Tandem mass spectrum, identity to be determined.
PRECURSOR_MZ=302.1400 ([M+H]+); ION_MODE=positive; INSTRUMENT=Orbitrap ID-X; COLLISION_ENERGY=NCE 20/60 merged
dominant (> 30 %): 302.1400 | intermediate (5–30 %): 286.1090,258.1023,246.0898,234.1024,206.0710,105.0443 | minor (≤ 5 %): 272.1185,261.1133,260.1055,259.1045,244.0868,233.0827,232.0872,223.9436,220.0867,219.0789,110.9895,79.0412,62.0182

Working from [M+H]+: M = 302.1400 - 1.0073 = 301.1327 Da.
We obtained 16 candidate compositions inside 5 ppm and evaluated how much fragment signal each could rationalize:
C18H15N5 -0.1 ppm, 83%
C10H16F5N5 +0.5 ppm, 66%
C14H20FNO5 +0.6 ppm, 29%
C10H19N7O2S +2.1 ppm, 31%
C15H16FN5O -3.9 ppm, 30%
Going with C18H15N5 here - most fragments fit it, -0.1 ppm off, RDBE 14.
Formulas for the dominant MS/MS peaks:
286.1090 C17H12N5+, loss of CH4
206.0710 C13H8N3+, loss of C5H8N2
Fragments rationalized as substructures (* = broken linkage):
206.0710 *c1nc(-c2cccnc2)nc2ccccc12
Verdict: Cc1cc(C)n(-c2nc(-c3cccnc3)nc3ccccc23)n1 (formula C18H15N5).
